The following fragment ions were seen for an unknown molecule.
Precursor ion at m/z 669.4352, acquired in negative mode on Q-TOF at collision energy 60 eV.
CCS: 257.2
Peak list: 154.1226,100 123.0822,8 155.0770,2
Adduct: [2M-H]-
Formula: C18H29N3O3
Groups: carboxylic acid; amide; pyrazole
Smiles: CCn1nc(C)c(CN(C)C(=O)C2(C(=O)O)C(C)(C)C2(C)C)c1C
